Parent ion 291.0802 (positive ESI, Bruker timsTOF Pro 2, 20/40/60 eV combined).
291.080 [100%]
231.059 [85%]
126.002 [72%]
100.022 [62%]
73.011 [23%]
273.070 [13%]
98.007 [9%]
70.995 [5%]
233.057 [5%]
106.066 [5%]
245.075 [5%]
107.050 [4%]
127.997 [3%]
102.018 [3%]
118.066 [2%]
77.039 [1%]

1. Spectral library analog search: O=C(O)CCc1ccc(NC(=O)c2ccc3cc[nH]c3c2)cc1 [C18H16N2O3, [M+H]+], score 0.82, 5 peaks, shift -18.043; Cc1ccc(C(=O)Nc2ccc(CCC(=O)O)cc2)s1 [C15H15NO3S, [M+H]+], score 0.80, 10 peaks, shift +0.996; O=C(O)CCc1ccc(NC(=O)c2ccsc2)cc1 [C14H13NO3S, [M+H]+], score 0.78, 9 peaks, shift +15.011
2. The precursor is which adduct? [M+H]+
3. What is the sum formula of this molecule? C14H14N2O3S
4. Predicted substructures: carboxylic acid; amide; benzene ring; thiazole
5. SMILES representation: s1cnc(C)c1C(=O)Nc1ccc(CCC(=O)O)cc1
6. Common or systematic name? 3-[4-(4-methyl-1,3-thiazole-5-amido)phenyl]propanoic acid
